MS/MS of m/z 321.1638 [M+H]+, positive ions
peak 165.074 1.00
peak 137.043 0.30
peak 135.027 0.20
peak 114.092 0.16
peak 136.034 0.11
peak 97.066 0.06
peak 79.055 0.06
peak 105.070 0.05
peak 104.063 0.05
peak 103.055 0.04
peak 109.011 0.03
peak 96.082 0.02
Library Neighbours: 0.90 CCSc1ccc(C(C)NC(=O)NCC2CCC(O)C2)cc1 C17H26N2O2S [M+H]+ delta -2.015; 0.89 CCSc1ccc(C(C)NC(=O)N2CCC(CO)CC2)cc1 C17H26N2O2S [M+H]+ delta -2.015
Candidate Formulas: C17H24N2O2S (+2.1 ppm), C14H23ClF2N4 (-4.4 ppm), C14H22F2N2O4 (+5.5 ppm); 36 CHNOPSFCl formulas within 10 ppm
Formula: C17H24N2O2S
Fragments: 165.074 C10H13S+, 137.043 C8H9S+, 135.027 C8H7S+
Smiles: CCSc1ccc(C(C)NC(=O)NC2CC3CCC2O3)cc1
Instrument: Bruker timsTOF Pro 2
Collision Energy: 40 eV
Ccs: 179.7
